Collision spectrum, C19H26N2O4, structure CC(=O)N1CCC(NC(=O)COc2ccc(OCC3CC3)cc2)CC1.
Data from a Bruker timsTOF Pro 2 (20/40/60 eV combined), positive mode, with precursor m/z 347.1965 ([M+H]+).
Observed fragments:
# strong, > 30 %
84.081	293.150	347.198
# medium, 5–30 %
82.065	110.037	123.045	126.092	251.139	305.186
# weak, ≤ 5 %
70.066	93.034	125.084	141.103	143.119	177.091	305.076
Ion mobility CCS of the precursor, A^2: 180.4
